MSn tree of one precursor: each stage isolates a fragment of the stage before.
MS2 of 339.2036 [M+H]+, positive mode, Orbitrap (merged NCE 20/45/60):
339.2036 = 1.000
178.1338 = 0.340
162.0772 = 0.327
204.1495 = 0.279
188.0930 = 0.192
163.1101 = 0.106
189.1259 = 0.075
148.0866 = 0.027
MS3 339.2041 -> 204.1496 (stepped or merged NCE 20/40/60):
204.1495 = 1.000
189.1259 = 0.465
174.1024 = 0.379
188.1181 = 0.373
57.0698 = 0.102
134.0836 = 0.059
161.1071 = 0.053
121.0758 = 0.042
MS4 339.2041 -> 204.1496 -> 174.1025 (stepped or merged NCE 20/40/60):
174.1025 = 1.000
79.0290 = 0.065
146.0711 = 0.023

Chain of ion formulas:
C17H23N8+ -(C5H5N5)-> C12H18N3+ -(C2H6)-> C10H12N3+
{"formula": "C17H22N8", "smiles": "CC(C)(C)c1ccc(N2CCN(c3ncnc4[nH]ncc34)CC2)nn1"}
